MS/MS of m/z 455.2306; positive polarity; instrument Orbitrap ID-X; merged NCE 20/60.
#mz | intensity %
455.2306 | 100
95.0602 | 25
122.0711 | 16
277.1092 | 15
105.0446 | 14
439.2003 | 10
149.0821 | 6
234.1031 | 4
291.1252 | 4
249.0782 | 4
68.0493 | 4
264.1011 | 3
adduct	[M+H]+
formula	C25H26N8O
smiles	CCc1cc(C(N)=O)ccc1-n1nc(C(C)C)c2c(-n3cnc(-c4cnn(C)c4)c3)ccnc21
